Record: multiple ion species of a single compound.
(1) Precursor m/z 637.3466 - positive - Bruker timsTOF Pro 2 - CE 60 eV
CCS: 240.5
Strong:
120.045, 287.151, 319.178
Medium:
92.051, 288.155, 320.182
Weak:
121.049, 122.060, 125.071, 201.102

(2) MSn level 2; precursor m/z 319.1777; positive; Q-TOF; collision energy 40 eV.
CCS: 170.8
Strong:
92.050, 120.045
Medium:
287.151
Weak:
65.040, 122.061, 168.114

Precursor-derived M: 318.1697 from 637.3466 as [2M+H]+; 318.1704 from 319.1777 as [M+H]+.
1. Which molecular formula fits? C16H22N4O3
2. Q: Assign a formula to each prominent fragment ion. from the [M+H]+ precursor, 287.151 C15H19N4O2+, 120.045 C7H6NO+, 92.050 C6H6N+
3. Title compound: (3aR,7aS)-1-(2-methoxyethyl)-5-(2-methylpyridine-3-carbonyl)-octahydro-1H-imidazo[4,5-c]pyridin-2-one
4. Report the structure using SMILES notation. COCCN1C(=O)NC2CN(C(=O)c3cccnc3C)CCC21
